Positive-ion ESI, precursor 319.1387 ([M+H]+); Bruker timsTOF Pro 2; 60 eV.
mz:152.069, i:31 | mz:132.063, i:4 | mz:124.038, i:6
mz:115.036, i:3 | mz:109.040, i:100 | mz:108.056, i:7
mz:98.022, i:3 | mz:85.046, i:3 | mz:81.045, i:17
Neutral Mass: 318.1304
Formula: C13H17F3N4O2
Precursor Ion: C13H18F3N4O2+
Smiles: CC(=O)N1CC(NC(=O)c2c[nH]c(C)n2)CCC1C(F)(F)F
